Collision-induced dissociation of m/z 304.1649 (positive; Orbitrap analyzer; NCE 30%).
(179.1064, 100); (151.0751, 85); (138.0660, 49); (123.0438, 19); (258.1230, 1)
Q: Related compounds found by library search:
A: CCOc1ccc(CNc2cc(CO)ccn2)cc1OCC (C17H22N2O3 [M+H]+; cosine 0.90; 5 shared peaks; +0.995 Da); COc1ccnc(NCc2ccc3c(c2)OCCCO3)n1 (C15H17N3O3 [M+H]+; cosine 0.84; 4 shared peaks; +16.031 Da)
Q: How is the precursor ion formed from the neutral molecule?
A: [M+H]+
Q: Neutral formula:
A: C16H21N3O3
Q: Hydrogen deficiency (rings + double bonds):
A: 8
Q: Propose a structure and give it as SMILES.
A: CCOc1ccc(CNc2nc(=O)cc(C)[nH]2)cc1OCC
